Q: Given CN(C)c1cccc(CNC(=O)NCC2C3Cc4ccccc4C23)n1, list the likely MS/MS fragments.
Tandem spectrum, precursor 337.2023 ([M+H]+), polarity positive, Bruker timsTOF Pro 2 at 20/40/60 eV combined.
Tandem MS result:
<pre>
#1 94.0654 <328>
#2 106.0654 <354>
#3 128.0626 <294>
#4 135.0923 <999>
#5 143.0861 <130>
#6 152.1189 <416>
#7 178.0983 <893>
#8 337.2027 <477>
</pre>
